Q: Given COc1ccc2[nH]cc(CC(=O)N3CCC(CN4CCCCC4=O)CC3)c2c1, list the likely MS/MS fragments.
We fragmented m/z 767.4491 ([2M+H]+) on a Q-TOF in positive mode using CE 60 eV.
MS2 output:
x=197.1654 y=100 (C11H21N2O+)
x=384.2291 y=37 (C22H30N3O3+)
x=160.0761 y=20 (C10H10NO+)
x=188.0714 y=15 (C11H10NO2+)
x=98.0970 y=6 (C6H12N+)
Ion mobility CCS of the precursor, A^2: 274.4
